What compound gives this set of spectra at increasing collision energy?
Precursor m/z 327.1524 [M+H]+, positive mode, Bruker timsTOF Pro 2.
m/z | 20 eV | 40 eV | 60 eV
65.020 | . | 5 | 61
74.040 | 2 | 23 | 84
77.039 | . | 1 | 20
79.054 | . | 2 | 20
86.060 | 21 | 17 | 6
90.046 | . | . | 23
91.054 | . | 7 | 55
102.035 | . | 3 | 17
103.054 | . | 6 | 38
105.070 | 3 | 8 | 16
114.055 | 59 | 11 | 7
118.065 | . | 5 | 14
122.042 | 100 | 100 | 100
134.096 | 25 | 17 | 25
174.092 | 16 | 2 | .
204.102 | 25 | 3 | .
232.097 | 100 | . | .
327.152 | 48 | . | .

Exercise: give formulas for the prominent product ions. 232.097 C13H14NO3+, 134.096 C9H12N+, 122.042 C4H6F2NO+, 118.065 C8H8N+, 114.055 C5H8NO2+, 105.070 C8H9+, 103.054 C8H7+, 102.035 C4H5FNO+. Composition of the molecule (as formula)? C16H20F2N2O3. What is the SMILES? CCN1C(=O)COC(C(=O)N(C)CC(F)F)C1c1ccccc1.
